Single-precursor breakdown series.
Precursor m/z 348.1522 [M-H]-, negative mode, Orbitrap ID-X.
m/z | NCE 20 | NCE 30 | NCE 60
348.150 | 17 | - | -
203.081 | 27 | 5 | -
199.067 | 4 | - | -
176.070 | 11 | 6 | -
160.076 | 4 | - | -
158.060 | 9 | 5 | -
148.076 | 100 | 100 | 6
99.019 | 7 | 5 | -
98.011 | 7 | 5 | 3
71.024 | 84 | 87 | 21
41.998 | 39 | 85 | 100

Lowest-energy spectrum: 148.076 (C9H10NO-) on top. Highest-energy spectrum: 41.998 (CNO-) on top.
Fragments	203.081 C11H11N2O2-; 148.076 C9H10NO-; 71.024 C2H3N2O-; 41.998 CNO-
Formula	C18H21F2N3O2
Smiles	O=C(CCc1ccccc1)NCc1nc(C2CCC(F)(F)CC2)no1
